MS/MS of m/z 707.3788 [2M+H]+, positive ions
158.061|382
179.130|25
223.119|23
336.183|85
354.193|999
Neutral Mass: 353.1852
Formula: C19H23N5O2
Precursor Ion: C38H47N10O4+
Smiles: Cn1cnnc1C1CC(O)C(CNC(=O)c2cn(C)c3ccccc23)C1
Instrument: Bruker timsTOF Pro 2
Collision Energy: 40 eV
Ccs: 251.5
